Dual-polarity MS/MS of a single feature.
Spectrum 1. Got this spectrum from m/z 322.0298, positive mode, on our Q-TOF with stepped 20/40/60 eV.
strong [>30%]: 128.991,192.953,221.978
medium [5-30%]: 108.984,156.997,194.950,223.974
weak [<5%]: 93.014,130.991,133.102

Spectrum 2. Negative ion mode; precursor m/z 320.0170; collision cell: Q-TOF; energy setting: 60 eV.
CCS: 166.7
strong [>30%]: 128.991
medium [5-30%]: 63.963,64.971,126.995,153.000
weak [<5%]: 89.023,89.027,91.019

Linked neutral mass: 321.0225 from 322.0298 as [M+H]+, 321.0243 from 320.0170 as [M-H]-
Question: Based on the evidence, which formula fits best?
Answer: C12H13ClFNO4S
Question: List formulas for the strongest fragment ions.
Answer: from the [M-H]- precursor, 128.991 C6H3ClF-, 91.019 C6H3O-, 64.971 HO2S-, 63.963 O2S-
Question: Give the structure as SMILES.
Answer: C1(CN(CC(=O)O)S(=O)(=O)c2cccc(Cl)c2F)CC1
